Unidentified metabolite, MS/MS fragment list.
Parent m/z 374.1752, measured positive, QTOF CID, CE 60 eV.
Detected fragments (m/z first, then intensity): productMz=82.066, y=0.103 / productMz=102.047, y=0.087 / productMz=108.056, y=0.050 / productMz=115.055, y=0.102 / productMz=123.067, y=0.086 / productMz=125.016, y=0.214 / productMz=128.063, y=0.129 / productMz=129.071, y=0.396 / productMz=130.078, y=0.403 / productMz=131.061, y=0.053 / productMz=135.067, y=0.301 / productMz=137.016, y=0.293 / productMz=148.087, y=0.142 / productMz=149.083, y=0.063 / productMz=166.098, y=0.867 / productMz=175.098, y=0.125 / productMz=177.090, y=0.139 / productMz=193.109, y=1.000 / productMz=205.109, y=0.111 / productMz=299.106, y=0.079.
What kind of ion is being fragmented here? [M+H]+
Which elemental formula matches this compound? C19H24ClN5O
Best-matching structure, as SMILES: NCC1CC(O)CN1c1cc(NCC2(c3cccc(Cl)c3)CC2)ncn1
Library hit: (3R,5R)-5-(aminomethyl)-1-[6-({[1-(3-chlorophenyl)cyclopropyl]methyl}amino)pyrimidin-4-yl]pyrrolidin-3-ol
